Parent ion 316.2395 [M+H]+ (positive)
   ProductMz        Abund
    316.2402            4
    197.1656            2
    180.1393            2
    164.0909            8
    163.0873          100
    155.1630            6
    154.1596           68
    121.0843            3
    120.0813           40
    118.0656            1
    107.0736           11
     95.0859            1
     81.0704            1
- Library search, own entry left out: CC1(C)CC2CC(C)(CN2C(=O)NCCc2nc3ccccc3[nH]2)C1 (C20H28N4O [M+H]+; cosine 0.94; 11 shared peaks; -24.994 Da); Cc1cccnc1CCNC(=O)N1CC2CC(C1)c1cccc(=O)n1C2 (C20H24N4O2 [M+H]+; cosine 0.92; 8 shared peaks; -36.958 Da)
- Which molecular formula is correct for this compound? C19H29N3O
- Precursor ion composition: C19H30N3O+
- Major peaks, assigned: 163.0873 C9H11N2O+, 154.1596 C10H20N+, 120.0813 C8H10N+
- Output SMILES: Cc1ccncc1CCNC(=O)N1CCC2(CCCCC2)CC1
- Which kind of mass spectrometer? Bruker timsTOF Pro 2
- Collision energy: 40 eV
